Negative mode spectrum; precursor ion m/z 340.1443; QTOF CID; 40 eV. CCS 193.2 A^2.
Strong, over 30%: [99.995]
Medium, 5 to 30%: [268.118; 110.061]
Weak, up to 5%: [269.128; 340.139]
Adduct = [M-H]-
Formula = C16H24ClN3O3
Precursor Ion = C16H23ClN3O3-
Fragments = 110.061 C6H8NO-, 99.995 C4H3ClN-
Groups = carboxylic acid; amide; tertiary amine; piperidine; aryl chloride
Smiles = CCN(CC(=O)O)C1CCN(C(=O)c2cc(Cl)cn2CC)CC1
